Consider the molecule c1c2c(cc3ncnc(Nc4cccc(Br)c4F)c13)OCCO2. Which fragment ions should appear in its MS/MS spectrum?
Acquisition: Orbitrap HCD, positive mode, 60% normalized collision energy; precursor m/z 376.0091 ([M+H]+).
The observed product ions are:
• 193.063   382
• 213.070   513
• 221.059   999
• 241.065   865
• 262.061   407
• 277.085   533
• 278.093   718
• 296.083   419
• 299.977   441
• 302.981   667
• 319.983   322
• 376.009   381
